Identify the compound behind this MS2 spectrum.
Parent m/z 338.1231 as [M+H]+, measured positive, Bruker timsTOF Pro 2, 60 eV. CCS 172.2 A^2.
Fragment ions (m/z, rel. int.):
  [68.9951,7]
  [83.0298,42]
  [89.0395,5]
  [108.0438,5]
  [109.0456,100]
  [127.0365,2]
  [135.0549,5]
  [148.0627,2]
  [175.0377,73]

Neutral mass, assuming [M+H]+: 338.1231 - 1.0073 = 337.1158 Da.
Entry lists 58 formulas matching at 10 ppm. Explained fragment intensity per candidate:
C12H15F4N5O2 -1.1 ppm, 100%
C15H14F3N5O +2.3 ppm, 100%
C13H19F3N3O2P -2.6 ppm, 100%
Spectrum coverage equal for C15H14F3N5O and C12H15F4N5O2. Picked C15H14F3N5O, +2.3 ppm, RDBE 10.
Explained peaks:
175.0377 C8H6F3O+, loss of C7H9N5
68.9951 CF3+, loss of C14H15N5O
Result: 9-ethyl-N-{[3-(trifluoromethoxy)phenyl]methyl}-9H-purin-6-amine | C15H14F3N5O | c12ncn(CC)c1ncnc2NCc1cccc(OC(F)(F)F)c1
